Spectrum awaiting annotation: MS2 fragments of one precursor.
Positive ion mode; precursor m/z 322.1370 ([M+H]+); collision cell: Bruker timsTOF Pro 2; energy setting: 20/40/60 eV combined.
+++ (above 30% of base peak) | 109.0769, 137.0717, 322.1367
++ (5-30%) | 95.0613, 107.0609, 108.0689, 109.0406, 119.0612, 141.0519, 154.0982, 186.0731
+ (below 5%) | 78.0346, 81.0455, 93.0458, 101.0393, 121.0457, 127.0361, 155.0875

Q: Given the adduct [M+H]+, what is the neutral mass? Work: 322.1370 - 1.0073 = 321.1297 Da.
Neutral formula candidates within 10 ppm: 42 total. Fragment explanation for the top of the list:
C11H15N9O3 -0.2 ppm, 100%
C9H17F2N9S +0.5 ppm, 100%
C16H17F2N3O2 +2.6 ppm, 100%
No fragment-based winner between C16H17F2N3O2 and C11H15N9O3; C16H17F2N3O2 is assigned (+2.6 ppm, RDBE 9).
Working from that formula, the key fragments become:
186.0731 C9H10F2NO+, loss of C7H8N2O
141.0519 C8H7F2+, loss of C8H11N3O2
127.0361 C7H5F2+, loss of C9H13N3O2
107.0609 C6H7N2+, loss of C10H11F2NO2
Portions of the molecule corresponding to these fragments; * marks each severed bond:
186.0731 *NC(=O)CCc1cccc(F)c1F
141.0519 *CCc1cccc(F)c1F
127.0361 *Cc1cccc(F)c1F
This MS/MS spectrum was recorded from O=C(CCc1cccc(F)c1F)NC1(c2ncc[nH]2)CCOC1, which has the formula C16H17F2N3O2.
